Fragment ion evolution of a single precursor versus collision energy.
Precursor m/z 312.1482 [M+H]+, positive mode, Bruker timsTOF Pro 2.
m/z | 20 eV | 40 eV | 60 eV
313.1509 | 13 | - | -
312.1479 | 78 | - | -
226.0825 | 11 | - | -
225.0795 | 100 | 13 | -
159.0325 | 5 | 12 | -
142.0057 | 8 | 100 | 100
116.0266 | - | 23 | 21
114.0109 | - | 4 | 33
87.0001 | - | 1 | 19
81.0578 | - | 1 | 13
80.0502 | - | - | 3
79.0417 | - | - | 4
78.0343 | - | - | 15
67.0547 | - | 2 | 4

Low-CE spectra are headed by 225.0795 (C11H14ClN2O+); high-CE spectra are headed by 142.0057 (C6H5ClNO+).
{"formula": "C15H22ClN3O2", "smiles": "Cn1cc(Cl)cc1C(=O)NC1CCCC1N1CCC(O)C1"}
